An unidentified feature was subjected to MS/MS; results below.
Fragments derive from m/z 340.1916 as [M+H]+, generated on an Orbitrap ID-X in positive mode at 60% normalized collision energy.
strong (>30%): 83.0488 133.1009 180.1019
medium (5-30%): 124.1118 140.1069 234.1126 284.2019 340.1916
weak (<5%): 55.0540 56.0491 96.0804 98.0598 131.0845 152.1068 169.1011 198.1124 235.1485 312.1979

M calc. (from [M+H]+): 340.1916 - 1.0073 = 339.1843 Da
A 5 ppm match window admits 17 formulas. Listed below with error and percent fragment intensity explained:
C14H25N7OS +0.6 ppm, 93%
C18H26FNO4 -0.8 ppm, 97%
C21H25NO3 +2.6 ppm, 98%
C11H26FN7O2S -2.8 ppm, 46%
C13H30ClN5OS -4.8 ppm, 70%
Fragment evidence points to C21H25NO3; deviation +2.6 ppm, 10 rings plus double bonds.
Candidate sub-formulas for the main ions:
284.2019 C19H26NO+, loss of C2O2
180.1019 C10H14NO2+, loss of C11H12O
152.1068 C9H14NO+, loss of C12H12O2
83.0488 C5H7O+, loss of C16H19NO2
55.0540 C4H7+, loss of C17H19NO3
Fragmentation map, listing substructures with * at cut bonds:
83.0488 *C(=O)CC(*)(C)C
These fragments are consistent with 4-hydroxy-1,7,7-trimethyl-3-(2,4,6-trimethylphenyl)-6,8-dihydroquinoline-2,5-dione, C21H25NO3 (C1c2c(c(O)c(-c3c(C)cc(C)cc3C)c(=O)n2C)C(=O)CC1(C)C).
What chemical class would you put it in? Phenylquinolines
